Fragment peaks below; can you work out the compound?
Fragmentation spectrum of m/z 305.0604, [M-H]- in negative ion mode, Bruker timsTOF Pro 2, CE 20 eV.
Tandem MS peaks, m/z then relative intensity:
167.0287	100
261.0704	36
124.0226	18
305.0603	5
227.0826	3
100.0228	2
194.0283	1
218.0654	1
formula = C14H14N2O4S
smiles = Cc1cc(CNC(=O)c2csc(C3CC3)n2)oc1C(=O)O
